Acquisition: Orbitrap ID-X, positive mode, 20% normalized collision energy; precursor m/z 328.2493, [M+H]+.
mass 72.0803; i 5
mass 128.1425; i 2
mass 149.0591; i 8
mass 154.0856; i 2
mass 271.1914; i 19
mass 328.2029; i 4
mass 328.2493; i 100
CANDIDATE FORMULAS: C19H29N5 (-0.8 ppm), C18H33NO4 (+3.3 ppm), C16H30FN5O (-4.3 ppm)
FORMULA: C19H29N5
FRAGMENTS: 271.1914 C16H23N4+, 72.0803 C4H10N+
GROUPS: tertiary amine, pyrimidine
SMILES: n1(C2CCCC2)c(C)c(C)c2c(N3CCCN(C)CC3)ncnc21
NAME: 1-{7-cyclopentyl-5,6-dimethyl-7H-pyrrolo[2,3-d]pyrimidin-4-yl}-4-methyl-1,4-diazepane
